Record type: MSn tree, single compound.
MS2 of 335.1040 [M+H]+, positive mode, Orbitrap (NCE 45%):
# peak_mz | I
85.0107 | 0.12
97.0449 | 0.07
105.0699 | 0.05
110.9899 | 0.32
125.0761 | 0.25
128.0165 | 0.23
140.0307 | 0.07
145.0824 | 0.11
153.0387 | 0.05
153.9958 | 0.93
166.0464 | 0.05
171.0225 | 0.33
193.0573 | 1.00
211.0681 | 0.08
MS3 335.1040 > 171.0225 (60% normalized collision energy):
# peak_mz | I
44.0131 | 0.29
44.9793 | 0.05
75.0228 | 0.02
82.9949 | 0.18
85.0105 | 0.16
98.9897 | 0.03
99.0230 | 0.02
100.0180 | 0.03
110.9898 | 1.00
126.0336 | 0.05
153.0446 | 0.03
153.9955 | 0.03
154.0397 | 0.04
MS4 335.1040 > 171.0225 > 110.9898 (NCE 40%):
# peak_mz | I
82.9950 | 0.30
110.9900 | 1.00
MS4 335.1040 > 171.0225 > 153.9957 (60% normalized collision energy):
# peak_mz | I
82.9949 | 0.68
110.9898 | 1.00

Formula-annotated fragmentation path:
C14H18F3N2O2S+ -(C8H11F3)-> C6H7N2O2S+ -(CH4N2O)-> C5H3OS+
C14H18F3N2O2S+ -(C8H11F3)-> C6H7N2O2S+ -(H3N)-> C6H4NO2S+
Formula	C14H17F3N2O2S
Smiles	NC(=O)c1ccc(C(=O)NCC2CCC(C(F)(F)F)CC2)s1
